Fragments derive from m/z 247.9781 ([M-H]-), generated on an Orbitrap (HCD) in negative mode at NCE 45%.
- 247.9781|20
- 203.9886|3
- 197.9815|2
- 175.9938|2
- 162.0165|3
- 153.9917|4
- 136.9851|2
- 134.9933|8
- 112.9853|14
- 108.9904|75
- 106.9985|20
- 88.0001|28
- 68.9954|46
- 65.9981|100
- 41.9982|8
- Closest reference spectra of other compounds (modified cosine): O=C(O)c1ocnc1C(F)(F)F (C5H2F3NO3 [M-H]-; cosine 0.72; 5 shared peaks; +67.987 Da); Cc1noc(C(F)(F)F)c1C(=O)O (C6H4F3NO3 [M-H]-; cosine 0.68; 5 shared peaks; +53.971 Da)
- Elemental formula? C6HF6NO3
- Product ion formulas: 106.9985 C3F3N-; 68.9954 CF3-; 65.9981 C3NO-
- what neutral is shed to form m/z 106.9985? C3F3O3
- rdbe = 4
- Candidate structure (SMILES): O=C(O)c1c(C(F)(F)F)noc1C(F)(F)F
- Name: bis(trifluoromethyl)-1,2-oxazole-4-carboxylic acid
